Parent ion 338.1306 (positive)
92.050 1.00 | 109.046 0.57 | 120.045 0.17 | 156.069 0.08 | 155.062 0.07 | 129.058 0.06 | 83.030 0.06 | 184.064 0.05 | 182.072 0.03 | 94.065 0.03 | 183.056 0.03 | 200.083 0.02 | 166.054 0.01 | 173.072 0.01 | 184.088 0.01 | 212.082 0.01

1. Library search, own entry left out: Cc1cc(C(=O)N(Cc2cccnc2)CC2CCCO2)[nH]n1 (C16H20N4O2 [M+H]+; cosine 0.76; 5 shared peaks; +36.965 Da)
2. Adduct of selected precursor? [M+H]+
3. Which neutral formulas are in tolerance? C20H20NO2P (+0.5 ppm), C19H16FN3O2 (+2.0 ppm), C8H18F3N5O6 (+7.1 ppm); 62 CHNOPSFCl formulas within 10 ppm
4. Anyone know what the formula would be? C19H16FN3O2
5. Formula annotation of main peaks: 109.046 C7H6F+, 94.065 C6H8N+
6. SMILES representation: Cc1ncccc1C(=O)Nc1cccn(Cc2ccc(F)cc2)c1=O
7. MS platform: Bruker timsTOF Pro 2
8. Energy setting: 60 eV
9. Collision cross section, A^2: 178.2
